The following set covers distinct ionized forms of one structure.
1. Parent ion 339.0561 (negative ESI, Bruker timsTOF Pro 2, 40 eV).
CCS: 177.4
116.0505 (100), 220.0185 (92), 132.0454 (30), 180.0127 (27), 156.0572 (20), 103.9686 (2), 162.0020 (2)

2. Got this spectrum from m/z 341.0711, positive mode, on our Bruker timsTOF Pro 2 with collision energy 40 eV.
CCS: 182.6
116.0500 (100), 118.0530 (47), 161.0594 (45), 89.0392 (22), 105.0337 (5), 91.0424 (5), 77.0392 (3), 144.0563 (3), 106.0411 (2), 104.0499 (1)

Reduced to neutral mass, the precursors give 340.0634 from 339.0561 as [M-H]-, 340.0638 from 341.0711 as [M+H]+.
{"formula": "C16H12N4O3S", "fragments": "from the [M+H]+ precursor, 144.0563 C8H6N3+, 118.0530 C7H6N2+, 116.0500 C8H6N+, 89.0392 C7H5+, 77.0392 C6H5+", "smiles": "Cc1cc(C#N)ccc1S(=O)(=O)Nc1nnc(-c2ccccc2)o1"}
